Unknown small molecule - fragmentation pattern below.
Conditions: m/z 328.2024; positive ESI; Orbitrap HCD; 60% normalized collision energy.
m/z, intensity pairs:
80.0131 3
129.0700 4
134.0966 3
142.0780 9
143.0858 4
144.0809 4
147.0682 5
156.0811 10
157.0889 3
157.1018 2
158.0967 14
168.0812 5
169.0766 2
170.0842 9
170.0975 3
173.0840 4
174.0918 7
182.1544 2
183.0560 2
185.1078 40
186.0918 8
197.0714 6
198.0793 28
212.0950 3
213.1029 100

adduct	[M+H]+
formula	C19H25N3O2
smiles	Cc1ccc(-c2ccc(=O)n(CC(=O)NCCC(C)C)n2)cc1C
